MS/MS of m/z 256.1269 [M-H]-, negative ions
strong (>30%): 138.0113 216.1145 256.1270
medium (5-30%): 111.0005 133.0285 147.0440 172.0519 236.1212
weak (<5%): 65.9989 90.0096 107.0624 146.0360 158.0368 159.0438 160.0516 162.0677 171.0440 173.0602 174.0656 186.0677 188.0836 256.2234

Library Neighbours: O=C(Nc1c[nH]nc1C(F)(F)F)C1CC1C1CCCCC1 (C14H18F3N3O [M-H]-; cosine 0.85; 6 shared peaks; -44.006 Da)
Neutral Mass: 257.1340
Formula: C12H17F2N3O
Groups: amide, pyrazole, long alkyl chain
Name: 1-[3-(difluoromethyl)-1H-pyrazole-4-carbonyl]azocane
Smiles: O=C(c1c[nH]nc1C(F)F)N1CCCCCCC1
Instrument: Bruker timsTOF Pro 2
Collision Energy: stepped 20/40/60 eV
Ccs: 157.4
